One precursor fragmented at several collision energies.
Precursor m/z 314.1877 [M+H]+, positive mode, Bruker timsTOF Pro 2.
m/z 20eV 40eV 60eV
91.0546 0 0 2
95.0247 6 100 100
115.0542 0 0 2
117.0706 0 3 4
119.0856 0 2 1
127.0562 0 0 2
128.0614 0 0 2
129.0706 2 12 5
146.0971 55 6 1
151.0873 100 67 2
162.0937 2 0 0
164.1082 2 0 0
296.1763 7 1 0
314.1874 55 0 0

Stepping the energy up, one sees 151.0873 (C8H11N2O+) lose its lead to 95.0247 (C4H3N2O+).
Formula	C18H23N3O2
Smiles	CC(C)Cn1cc(C(=O)N2CCc3ccccc3C2CO)cn1
Name	{2-[1-(2-methylpropyl)-1H-pyrazole-4-carbonyl]-1,2,3,4-tetrahydroisoquinolin-1-yl}methanol
